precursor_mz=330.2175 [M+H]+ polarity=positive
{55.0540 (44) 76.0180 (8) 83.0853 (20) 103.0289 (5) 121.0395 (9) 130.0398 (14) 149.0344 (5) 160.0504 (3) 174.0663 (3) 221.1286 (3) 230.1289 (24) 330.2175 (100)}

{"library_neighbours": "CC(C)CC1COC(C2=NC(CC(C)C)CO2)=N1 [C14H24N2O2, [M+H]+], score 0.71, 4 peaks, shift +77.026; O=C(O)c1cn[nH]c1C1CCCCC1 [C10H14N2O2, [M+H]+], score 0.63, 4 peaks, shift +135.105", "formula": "C19H27N3O2", "smiles": "CC(C)CC1COC(c2cccc(C3=NC(CC(C)C)CO3)n2)=N1", "instrument": "Orbitrap ID-X, MSn scans merged into one pseudo-MS2", "collision_energy": "stepped or merged NCE 20/40/45/60"}
